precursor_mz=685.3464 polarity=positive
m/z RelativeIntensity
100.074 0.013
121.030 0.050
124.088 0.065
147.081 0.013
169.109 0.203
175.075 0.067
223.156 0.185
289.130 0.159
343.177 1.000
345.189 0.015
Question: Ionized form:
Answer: [2M+H]+
Question: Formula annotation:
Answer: C18H22N4O3
Question: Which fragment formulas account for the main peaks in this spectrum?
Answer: 343.177 C18H23N4O3+, 289.130 C14H17N4O3+, 175.075 C11H11O2+, 169.109 C7H13N4O+, 124.088 C6H10N3+, 121.030 C7H5O2+
Question: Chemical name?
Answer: 1-[2-(cyclopropylmethoxy)benzoyl]-3-[(1H-1,2,3-triazol-1-yl)methyl]pyrrolidin-3-ol
Question: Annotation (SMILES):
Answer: O=C(c1ccccc1OCC1CC1)N1CCC(O)(Cn2ccnn2)C1
Question: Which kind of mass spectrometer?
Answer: Bruker timsTOF Pro 2
Question: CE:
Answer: stepped 20/40/60 eV
Question: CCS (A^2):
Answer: 244.9
